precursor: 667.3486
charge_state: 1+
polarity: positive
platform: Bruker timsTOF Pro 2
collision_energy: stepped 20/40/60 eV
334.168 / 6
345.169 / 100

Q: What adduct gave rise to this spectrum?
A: [2M+Na]+
Q: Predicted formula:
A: C19H22N4O
